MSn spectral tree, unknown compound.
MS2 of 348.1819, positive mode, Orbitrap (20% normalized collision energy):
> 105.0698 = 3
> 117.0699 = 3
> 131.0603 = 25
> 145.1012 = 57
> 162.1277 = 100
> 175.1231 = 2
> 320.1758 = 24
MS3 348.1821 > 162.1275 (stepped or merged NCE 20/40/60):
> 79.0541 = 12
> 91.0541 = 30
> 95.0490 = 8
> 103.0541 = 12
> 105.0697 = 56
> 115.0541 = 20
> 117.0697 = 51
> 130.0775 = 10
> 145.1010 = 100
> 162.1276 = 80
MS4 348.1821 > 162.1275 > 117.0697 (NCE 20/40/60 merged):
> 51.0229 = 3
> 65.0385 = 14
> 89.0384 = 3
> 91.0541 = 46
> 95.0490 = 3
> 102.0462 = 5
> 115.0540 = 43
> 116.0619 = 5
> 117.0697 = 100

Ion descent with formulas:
C20H22N5O+ -(C9H6N4O)-> C11H16N+ -(C2H7N)-> C9H9+
- How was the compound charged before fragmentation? [M+H]+
- Formula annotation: C20H21N5O
- What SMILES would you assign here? CCC1c2ccccc2CCN1C(=O)Cc1ccc(-n2cnnn2)cc1
